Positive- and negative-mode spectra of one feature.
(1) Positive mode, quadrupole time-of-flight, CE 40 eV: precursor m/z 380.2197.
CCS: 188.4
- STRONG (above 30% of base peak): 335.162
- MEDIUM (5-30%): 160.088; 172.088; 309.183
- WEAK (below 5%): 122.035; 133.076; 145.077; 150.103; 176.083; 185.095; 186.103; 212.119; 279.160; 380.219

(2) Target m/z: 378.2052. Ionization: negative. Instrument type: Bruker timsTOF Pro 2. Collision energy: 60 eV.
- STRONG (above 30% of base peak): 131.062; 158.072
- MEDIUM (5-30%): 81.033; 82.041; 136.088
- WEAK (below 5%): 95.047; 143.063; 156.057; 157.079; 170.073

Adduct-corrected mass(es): 379.2124 from 380.2197 as [M+H]+; 379.2125 from 378.2052 as [M-H]-.
What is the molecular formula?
C20H25N7O
Which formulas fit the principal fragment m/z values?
from the [M+H]+ precursor, 335.162 C18H19N6O+, 309.183 C17H21N6+, 176.083 C9H10N3O+, 172.088 C10H10N3+, 160.088 C9H10N3+
Compound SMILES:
CCNC(=O)Nc1c[nH]nc1C1CCCN(c2ncnc3ccc(C)cc23)C1
Identified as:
3-ethyl-1-{3-[1-(6-methylquinazolin-4-yl)piperidin-3-yl]-1H-pyrazol-4-yl}urea
